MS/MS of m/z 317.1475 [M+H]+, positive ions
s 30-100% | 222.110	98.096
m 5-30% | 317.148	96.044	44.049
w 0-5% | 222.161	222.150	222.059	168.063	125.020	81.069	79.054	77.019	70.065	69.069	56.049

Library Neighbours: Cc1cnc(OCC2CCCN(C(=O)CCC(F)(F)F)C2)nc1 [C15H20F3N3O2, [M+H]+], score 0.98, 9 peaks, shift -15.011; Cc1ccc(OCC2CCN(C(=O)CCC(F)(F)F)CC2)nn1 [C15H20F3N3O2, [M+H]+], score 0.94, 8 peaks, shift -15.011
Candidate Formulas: C8H19F3N8S (-1.0 ppm), C15H19F3N2O2 (+1.1 ppm), C18H21FN2S (-2.3 ppm), C10H20ClF3N6 (+3.8 ppm); 23 CHNOPSFCl formulas within 5 ppm
Formula: C15H19F3N2O2
Groups: amide, pyridine, piperidine, trifluoromethyl
Smiles: O=C(CCC(F)(F)F)N1CCCC(COc2ccncc2)C1
Instrument: Orbitrap ID-X
Collision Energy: merged NCE 20/30/60
